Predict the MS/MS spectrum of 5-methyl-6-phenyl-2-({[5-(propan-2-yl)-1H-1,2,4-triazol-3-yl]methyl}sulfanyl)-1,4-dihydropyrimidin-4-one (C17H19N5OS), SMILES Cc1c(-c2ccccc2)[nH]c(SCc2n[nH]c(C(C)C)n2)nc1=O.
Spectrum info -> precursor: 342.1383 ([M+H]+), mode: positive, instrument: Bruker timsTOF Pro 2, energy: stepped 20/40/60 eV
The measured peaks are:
strong (>30%): 219.0595 342.1392
medium (5-30%): 115.0548 117.0706 124.0876 202.0332 309.1590
weak (<5%): 85.9704 156.0604 160.0762 187.0878 231.0589 280.1493 308.1518
Ion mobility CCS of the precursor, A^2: 176.9
